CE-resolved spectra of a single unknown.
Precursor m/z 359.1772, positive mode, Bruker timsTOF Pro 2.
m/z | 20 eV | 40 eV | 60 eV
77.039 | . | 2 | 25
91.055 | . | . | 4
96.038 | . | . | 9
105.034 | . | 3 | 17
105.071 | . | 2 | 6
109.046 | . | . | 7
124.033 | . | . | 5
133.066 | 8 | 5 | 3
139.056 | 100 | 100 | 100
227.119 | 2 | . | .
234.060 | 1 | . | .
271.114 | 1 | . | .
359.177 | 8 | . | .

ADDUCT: [M+H]+
FRAGMENTS: 139.056 C8H8FO+; 77.039 C6H5+
FORMULA: C20H23FN2O3
SMILES: COc1ccc(CN(C)CC(=O)NC2CCOc3ccccc32)cc1F
